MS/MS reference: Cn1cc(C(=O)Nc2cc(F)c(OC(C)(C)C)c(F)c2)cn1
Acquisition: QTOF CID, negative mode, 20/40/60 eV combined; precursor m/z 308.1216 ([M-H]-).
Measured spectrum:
94.994 ... 0.05
122.005 ... 0.06 = C6HFNO-
143.019 ... 0.41 = C6H3F2NO-
170.006 ... 0.13 = C7H2F2NO2-
207.038 ... 0.07 = C10H5F2N2O-
235.021 ... 0.03
250.044 ... 0.18 = C11H6F2N3O2-
251.052 ... 1.00 = C11H7F2N3O2-
308.122 ... 0.03 = C15H16F2N3O2-
